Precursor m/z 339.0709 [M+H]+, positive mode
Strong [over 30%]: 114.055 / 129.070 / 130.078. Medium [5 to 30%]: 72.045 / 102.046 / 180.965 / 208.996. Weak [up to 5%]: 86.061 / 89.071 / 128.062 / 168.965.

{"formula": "C15H19BrN2O2", "fragments": "180.965 C8H6Br+, 130.078 C10H10+, 129.070 C10H9+, 114.055 C5H8NO2+, 72.045 C3H6NO+", "smiles": "CC(=O)NCCC(=O)NC1(c2cccc(Br)c2)CCC1", "instrument": "Bruker timsTOF Pro 2", "collision_energy": "40 eV", "ccs": "174.9"}
